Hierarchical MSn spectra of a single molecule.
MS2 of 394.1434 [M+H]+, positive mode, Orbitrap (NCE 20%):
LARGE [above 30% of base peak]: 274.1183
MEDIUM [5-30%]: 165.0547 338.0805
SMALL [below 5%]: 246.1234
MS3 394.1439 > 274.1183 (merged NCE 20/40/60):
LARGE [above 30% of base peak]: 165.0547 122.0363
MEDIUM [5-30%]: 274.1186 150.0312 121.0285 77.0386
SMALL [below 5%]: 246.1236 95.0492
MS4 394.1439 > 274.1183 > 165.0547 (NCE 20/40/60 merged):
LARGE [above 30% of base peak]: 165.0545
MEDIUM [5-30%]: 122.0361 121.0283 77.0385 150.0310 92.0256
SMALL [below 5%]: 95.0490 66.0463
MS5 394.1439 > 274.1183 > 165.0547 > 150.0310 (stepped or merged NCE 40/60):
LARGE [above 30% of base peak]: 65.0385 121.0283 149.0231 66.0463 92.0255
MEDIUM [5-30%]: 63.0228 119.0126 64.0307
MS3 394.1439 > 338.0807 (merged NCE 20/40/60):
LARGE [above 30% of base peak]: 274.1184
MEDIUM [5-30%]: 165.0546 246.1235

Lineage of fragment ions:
C18H24N3O5S+ -(C4H8O2S)-> C14H16N3O3+ -(C5H7N3)-> C9H9O3+ -(CH3)-> C8H6O3+
C18H24N3O5S+ -(C4H8)-> C14H16N3O5S+
formula: C18H23N3O5S
smiles: COc1cccc(C(=O)Nc2c3c(nn2C(C)(C)C)CS(=O)(=O)C3)c1OC
